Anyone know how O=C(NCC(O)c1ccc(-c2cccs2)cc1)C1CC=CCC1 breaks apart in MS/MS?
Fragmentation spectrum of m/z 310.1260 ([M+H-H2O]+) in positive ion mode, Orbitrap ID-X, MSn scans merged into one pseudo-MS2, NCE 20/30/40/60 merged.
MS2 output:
strong (>30%): 81.069 141.070 184.034 185.042 202.068
medium (5-30%): 79.054 115.054 150.046 152.062 168.081 173.042 310.126
